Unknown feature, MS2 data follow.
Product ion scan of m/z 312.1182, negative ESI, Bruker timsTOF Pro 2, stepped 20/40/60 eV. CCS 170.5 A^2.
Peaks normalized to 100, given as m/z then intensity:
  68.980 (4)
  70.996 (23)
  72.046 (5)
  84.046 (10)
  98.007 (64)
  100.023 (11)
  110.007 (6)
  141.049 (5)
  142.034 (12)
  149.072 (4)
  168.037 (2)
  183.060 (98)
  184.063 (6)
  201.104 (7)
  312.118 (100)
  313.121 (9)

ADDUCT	[M-H]-
NEUTRAL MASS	313.1249
PRECURSOR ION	C17H18N3OS-
FRAGMENTS	183.060 C8H11N2OS-, 100.023 C4H6NS-, 98.007 C4H4NS-
FORMULA	C17H19N3OS
RDBE	10
GROUPS	amide, benzene ring, indole, thiazole
SMILES	Cc1ncsc1CN(C)C(=O)CCc1c[nH]c2ccccc12
